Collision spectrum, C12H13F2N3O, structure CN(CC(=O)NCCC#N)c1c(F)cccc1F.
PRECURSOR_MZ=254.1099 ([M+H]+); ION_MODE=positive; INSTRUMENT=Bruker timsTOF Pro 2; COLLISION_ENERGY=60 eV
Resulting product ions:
m/z,intensità,assegnazione
75.0229,0.197,C6H3+
95.0293,0.315,C6H4F+
109.0451,0.527,C7H6F+
120.0248,0.227,C7H3FN+
127.0360,0.297,C7H5F2+
128.0321,0.232,C6H4F2N+
140.0312,1.000,C7H4F2N+
156.0626,0.251,C8H8F2N+
